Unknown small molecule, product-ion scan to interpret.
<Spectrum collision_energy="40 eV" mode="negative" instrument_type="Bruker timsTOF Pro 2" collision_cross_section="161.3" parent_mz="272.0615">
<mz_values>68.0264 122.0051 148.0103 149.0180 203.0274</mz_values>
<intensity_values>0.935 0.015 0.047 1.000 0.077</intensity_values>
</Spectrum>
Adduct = [M-H]-
Formula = C12H11N5OS
Smiles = n1cnn(CCC(=O)Nc2nc3ccccc3s2)c1
Name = N-(1,3-benzothiazol-2-yl)-3-(1H-1,2,4-triazol-1-yl)propanamide
